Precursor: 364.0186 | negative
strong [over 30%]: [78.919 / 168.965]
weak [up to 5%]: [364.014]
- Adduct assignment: [M-H]-
- Give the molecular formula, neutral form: C16H16BrNO4
- Peak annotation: 168.965 C7H6Br-; 78.919 Br-
- From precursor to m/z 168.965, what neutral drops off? C9H9NO4
- Tentative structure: COC(=O)c1cc(CNC(=O)Cc2ccc(Br)cc2)oc1C
- Instrument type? Bruker timsTOF Pro 2
- Energy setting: stepped 20/40/60 eV
- Collision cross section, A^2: 185.5
